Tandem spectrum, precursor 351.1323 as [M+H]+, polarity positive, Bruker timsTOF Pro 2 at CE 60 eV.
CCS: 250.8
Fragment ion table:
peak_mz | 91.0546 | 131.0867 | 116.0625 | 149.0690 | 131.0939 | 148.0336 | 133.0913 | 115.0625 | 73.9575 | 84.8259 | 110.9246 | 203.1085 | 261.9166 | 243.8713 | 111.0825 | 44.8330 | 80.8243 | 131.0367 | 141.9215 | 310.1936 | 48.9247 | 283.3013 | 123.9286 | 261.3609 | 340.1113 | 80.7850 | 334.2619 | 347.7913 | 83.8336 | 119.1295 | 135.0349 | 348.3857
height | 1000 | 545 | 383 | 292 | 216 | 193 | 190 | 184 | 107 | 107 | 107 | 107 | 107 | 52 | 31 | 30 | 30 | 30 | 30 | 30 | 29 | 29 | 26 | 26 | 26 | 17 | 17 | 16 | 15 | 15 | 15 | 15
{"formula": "C18H17F3N2O2", "smiles": "O=C(Cn1cc(C(F)(F)F)ccc1=O)NC1CCCc2ccccc21"}
